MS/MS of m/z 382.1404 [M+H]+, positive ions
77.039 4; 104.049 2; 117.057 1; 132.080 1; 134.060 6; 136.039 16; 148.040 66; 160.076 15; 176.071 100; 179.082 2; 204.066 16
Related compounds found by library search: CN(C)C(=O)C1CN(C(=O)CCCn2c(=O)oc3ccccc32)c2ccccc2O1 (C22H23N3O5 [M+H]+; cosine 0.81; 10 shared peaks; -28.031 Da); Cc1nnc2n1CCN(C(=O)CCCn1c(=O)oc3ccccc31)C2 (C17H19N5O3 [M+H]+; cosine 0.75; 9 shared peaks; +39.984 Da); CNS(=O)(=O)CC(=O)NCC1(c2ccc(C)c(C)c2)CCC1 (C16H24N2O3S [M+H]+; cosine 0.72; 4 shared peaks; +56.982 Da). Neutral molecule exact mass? 381.1325. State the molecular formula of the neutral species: C20H19N3O5. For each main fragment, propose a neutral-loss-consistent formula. 204.066 C11H10NO3+, 176.071 C10H10NO2+, 148.040 C8H6NO2+. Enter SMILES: NC(=O)C1CN(C(=O)CCCn2c(=O)oc3ccccc32)c2ccccc2O1. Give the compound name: 4-[4-(2-oxo-2,3-dihydro-1,3-benzoxazol-3-yl)butanoyl]-3,4-dihydro-2H-1,4-benzoxazine-2-carboxamide. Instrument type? Bruker timsTOF Pro 2. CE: 40 eV. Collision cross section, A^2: 185.3.
